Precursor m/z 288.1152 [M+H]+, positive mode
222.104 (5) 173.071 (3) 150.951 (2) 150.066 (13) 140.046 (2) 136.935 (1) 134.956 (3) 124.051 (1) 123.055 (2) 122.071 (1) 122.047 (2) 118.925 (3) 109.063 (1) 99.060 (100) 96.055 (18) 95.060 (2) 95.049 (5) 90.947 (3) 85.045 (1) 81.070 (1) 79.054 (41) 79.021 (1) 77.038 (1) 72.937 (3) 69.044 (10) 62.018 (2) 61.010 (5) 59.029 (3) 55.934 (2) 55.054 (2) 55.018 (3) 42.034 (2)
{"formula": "C12H15F2N3O3", "fragments": "150.066 C7H8N3O+; 99.060 C6H8F+; 96.055 C4H6N3+; 95.049 C6H7O+; 79.054 C6H7+; 69.044 C3H5N2+", "smiles": "O=C(Nc1cnn(CC(=O)O)c1)C1CCC(F)(F)CC1", "instrument": "Orbitrap ID-X", "collision_energy": "NCE 60%"}
